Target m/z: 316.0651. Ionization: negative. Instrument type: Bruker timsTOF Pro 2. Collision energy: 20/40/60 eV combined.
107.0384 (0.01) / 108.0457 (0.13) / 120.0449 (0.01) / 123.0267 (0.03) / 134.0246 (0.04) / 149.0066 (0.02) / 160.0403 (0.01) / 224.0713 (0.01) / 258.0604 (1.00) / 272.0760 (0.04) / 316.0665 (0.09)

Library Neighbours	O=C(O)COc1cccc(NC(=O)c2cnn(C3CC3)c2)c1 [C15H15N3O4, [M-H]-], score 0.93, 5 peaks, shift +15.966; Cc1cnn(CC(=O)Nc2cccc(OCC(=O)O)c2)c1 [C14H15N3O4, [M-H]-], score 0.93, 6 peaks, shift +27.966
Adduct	[M-H]-
Neutral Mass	317.0722
Formula	C16H15NO4S
Neutral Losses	CO2 (carbon dioxide) to 272.0760
Smiles	c1ccc(OCC(=O)O)cc1NC(=O)C1CC1c1ccsc1
